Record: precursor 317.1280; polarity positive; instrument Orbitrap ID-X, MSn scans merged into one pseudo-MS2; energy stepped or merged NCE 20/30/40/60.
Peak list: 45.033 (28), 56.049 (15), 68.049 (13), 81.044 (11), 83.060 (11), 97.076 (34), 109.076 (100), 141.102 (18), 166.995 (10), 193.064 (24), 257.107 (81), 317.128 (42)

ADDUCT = [M+H]+
FORMULA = C12H20N4O4S
NAME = 1-{4-[(1,4-dimethyl-1H-pyrazol-5-yl)sulfonyl]piperazin-1-yl}-2-methoxyethan-1-one
SMILES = COCC(=O)N1CCN(S(=O)(=O)c2c(C)cnn2C)CC1
